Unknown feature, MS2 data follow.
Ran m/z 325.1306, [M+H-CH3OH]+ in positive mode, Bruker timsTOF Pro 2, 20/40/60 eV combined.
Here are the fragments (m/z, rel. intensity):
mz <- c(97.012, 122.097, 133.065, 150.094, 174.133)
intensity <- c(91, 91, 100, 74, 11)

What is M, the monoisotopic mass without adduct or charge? 356.1485
Can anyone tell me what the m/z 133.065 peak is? C9H9O+
Chemical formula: C18H20N4O4
Contained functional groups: amide; methoxy; pyridine; pyrrolidine; furan; pyrazole
Give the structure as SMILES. COCc1ccc(C2CCCN2C(=O)c2cnc3c(cnn3C)c2O)o1
Identify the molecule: 5-{2-[5-(methoxymethyl)furan-2-yl]pyrrolidine-1-carbonyl}-1-methyl-1H-pyrazolo[3,4-b]pyridin-4-ol
